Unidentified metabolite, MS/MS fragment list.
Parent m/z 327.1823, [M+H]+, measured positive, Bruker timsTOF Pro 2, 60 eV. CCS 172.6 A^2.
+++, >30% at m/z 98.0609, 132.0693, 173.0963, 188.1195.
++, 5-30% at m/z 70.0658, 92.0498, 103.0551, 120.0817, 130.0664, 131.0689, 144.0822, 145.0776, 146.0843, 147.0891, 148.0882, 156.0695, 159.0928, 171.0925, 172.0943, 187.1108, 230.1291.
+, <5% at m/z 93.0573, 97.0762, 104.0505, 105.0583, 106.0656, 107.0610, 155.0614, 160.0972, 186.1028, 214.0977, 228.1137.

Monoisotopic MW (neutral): 326.1743
Precursor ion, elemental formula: C18H23N4O2+
The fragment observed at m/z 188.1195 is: C11H14N3+
Anyone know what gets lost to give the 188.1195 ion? C7H9NO2
Suggest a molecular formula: C18H22N4O2
Report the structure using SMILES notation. Cc1cc(C)n(-c2cccc(NC(=O)CC3CCCC(=O)N3)c2)n1
